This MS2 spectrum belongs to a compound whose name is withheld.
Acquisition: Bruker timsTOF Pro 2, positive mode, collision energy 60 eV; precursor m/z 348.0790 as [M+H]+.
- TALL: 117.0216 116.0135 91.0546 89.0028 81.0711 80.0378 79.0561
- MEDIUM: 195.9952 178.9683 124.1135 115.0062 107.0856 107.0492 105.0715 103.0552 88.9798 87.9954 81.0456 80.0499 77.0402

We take [M+H]+, so the intact neutral weighs 348.0790 - 1.0073 = 347.0717 Da.
Even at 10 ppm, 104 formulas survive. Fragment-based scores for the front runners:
C13H18ClN3O4S +3.1 ppm, 100%
C10H15FN7O2PS -3.6 ppm, 100%
C12H18N3O5PS +3.6 ppm, 100%
C16H15Cl2N5 +3.7 ppm, 99%
No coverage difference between C13H18ClN3O4S and C12H18N3O5PS was observed; formula = C13H18ClN3O4S (+3.1 ppm, RDBE 6).
Interpretation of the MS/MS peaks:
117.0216 C4H6ClN2+, loss of C9H13NO4S
107.0856 C8H11+, loss of C5H8ClN3O4S
107.0492 C7H7O+, loss of C6H12ClN3O3S
91.0546 C7H7+, loss of C6H12ClN3O4S
81.0711 C6H9+, loss of C7H10ClN3O4S
81.0456 C4H5N2+, loss of C9H14ClNO4S
80.0499 C5H6N+, loss of C8H13ClN2O4S
80.0378 C4H4N2+, loss of C9H15ClNO4S
77.0402 C6H5+, loss of C7H14ClN3O4S
Rough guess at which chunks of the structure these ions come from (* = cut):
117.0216 *c1c(Cl)cnn1C
81.0711 *C1CCCCC1*
81.0456 *c1cnn(C)c1*
80.0378 *c1cnn(C)c1*
Everything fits O=C(O)C1CC2CCCCC2N1S(=O)(=O)c1c(Cl)cnn1C, a C13H18ClN3O4S molecule.
